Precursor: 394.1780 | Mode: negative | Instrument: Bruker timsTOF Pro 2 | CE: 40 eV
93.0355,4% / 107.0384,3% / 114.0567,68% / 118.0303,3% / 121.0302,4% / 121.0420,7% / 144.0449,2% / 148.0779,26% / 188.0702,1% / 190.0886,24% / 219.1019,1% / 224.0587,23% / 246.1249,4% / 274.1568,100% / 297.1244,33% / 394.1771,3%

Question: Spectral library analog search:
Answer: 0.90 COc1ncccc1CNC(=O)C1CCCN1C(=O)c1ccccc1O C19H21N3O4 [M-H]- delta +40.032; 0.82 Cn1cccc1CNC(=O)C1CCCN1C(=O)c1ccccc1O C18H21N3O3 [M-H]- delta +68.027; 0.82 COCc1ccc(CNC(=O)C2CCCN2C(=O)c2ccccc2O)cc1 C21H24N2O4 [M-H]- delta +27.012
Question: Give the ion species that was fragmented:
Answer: [M-H]-
Question: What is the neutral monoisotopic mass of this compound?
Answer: 395.1845
Question: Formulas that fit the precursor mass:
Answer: C15H22F5N7 (-1.0 ppm), C22H25N3O4 (+1.9 ppm), C14H30ClN7O2S (-4.4 ppm), C17H25F4N3O3 (+5.2 ppm), C13H24F3N9S (+6.4 ppm); 84 CHNOPSFCl formulas within 10 ppm
Question: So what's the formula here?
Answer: C22H25N3O4
Question: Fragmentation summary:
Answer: 274.1568 C15H20N3O2-, 190.0886 C11H12NO2-, 148.0779 C9H10NO-
Question: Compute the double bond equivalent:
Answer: 12
Question: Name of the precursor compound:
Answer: N-{[6-(cyclopropylmethoxy)pyridin-3-yl]methyl}-1-(2-hydroxybenzoyl)pyrrolidine-2-carboxamide
Question: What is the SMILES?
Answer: O=C(NCc1ccc(OCC2CC2)nc1)C1CCCN1C(=O)c1ccccc1O
